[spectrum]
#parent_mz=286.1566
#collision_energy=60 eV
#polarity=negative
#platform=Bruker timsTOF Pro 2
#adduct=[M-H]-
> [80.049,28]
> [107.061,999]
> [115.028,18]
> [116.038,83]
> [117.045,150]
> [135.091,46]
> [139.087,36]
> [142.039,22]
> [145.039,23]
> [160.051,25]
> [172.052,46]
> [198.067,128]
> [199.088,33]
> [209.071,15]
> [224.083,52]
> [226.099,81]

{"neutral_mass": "287.1634", "formula": "C16H21N3O2", "groups": "methoxy, aniline nitrogen, benzene ring, pyrimidine", "smiles": "C1CCC1(CCOC)CNc1nc2ccccc2c(=O)[nH]1"}
